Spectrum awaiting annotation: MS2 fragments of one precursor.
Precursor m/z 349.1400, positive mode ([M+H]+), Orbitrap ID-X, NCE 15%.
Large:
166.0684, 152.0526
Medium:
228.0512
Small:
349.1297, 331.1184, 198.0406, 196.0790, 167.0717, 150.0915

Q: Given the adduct [M+H]+, what is the neutral mass? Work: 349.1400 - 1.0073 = 348.1327 Da.
5 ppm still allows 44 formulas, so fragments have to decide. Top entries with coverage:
C10H20N8O4S -0.3 ppm, 97%
C18H24N2OS2 -0.8 ppm, 97%
C15H22F2N2O3S +2.3 ppm, 92%
C11H21FN8S2 +3.6 ppm, 90%
C15H25FN2O2S2 -4.1 ppm, 97%
Coverage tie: C18H24N2OS2 and C10H20N8O4S. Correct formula C18H24N2OS2, mass error -0.8 ppm, RDBE 8.
Explaining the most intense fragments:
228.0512 C10H14NOS2+, loss of C8H11N
166.0684 C9H12NS+, loss of C9H13NOS
152.0526 C8H10NS+, loss of C10H15NOS
Final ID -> c1cc(N(C)C)ccc1SCOCSc1ccc(N(C)C)cc1 | C18H24N2OS2
Similar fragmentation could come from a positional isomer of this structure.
